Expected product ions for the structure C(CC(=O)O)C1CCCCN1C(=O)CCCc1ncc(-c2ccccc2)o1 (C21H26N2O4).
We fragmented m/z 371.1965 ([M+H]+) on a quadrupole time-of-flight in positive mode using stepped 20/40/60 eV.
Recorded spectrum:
Mass      Int. %    Ion
-----------------------------
214.0874  100       C13H12NO2+
371.1975  44        C21H27N2O4+
186.0925  23        C12H12NO+
105.0344  21        C7H5O+
129.0707  6
158.1187  6         C8H16NO2+
140.1080  5         C8H14NO+
158.0975  4         C11H12N+
77.0394   3         C6H5+
103.0552  2         C8H7+
CCS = 192.1
